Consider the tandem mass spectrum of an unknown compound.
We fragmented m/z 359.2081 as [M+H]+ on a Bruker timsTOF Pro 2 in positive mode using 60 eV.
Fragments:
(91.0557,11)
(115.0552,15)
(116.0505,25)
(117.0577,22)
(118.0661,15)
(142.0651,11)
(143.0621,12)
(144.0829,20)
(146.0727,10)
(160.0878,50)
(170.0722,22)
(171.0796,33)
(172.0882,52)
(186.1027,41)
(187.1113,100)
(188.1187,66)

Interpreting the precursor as [M+H]+ gives M = 359.2081 - 1.0073, i.e. 358.2008 Da.
Formula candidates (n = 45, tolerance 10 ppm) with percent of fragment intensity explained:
C19H26N4O3 +0.9 ppm, 100%
C12H26N10OS -1.0 ppm, 73%
C17H31N2O4P -3.7 ppm, 86%
C17H23FN8 -6.0 ppm, 100%
C15H22N10O +8.4 ppm, 100%
Fragment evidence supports C19H26N4O3 and C17H23FN8 equally; accepted formula C19H26N4O3 at +0.9 ppm with RDBE 9.
Observed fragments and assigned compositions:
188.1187 C11H14N3+, loss of C8H13NO3
186.1027 C11H12N3+, loss of C8H15NO3
172.0882 C10H10N3+, loss of C9H17NO3
160.0878 C9H10N3+, loss of C10H17NO3
116.0505 C8H6N+, loss of C11H21N3O3
Cleaved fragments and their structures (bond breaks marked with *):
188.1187 *c1cc(C2CC2)nc2c1c(C)nn2C
186.1027 *c1cc(C2CC2)nc2c1c(C)nn2C
Structure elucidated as CCOC1CN(C(=O)c2cc(C3CC3)nc3c2c(C)nn3C)CC1CO; its formula is C19H26N4O3.
